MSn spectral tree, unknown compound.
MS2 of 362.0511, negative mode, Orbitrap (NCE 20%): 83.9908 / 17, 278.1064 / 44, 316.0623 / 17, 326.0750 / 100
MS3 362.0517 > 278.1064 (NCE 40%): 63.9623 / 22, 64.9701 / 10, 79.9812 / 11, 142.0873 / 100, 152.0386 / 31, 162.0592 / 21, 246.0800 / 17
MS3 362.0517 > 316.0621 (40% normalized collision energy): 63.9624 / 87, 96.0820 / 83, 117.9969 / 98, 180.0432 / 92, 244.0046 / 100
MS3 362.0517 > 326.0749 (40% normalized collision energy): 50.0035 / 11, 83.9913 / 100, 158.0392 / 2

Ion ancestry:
C12H17ClN5O2S2- -(CH2S)-> C11H15ClN5O2S-
C12H17ClN5O2S2- -(ClH)-> C12H16N5O2S2-
Adduct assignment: [M+Cl]-. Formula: C12H17N5O2S2. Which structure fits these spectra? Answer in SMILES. c1(C(=O)NCC(C)Nc2nc(CCOC)ns2)ccsn1.
